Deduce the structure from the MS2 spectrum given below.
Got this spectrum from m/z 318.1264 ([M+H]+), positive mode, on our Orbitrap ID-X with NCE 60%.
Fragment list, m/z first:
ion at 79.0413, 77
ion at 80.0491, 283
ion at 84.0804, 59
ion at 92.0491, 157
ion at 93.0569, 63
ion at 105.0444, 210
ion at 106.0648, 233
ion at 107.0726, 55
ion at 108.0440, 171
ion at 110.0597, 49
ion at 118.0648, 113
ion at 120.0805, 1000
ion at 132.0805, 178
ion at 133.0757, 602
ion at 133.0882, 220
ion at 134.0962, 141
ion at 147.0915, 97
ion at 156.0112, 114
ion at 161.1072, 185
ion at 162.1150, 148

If [M+H]+ is correct, the neutral compound is 318.1264 - 1.0073 = 317.1191 Da.
Elemental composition C16H19N3O2S (-2.1 ppm, RDBE 9), picked from 24 formulas within 5 ppm.
Formulas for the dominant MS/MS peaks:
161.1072 C10H13N2+, loss of C6H7NO2S
133.0882 C9H11N+, loss of C7H9N2O2S
133.0757 C8H9N2+, loss of C8H11NO2S
132.0805 C9H10N+, loss of C7H10N2O2S
120.0805 C8H10N+, loss of C8H10N2O2S
106.0648 C7H8N+, loss of C9H12N2O2S
105.0444 C6H5N2+, loss of C10H15NO2S
92.0491 C6H6N+, loss of C10H14N2O2S
80.0491 C5H6N+, loss of C11H14N2O2S
Fragments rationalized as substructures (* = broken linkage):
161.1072 *N1CCCCC1c1cccnc1
133.0882 *CCCC(*)c1cccnc1
132.0805 *CCCC(*)c1cccnc1
120.0805 *CCC(*)c1cccnc1
The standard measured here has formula C16H19N3O2S and structure c1(C2CCCCN2S(=O)(=O)c2ccc(N)cc2)cccnc1.
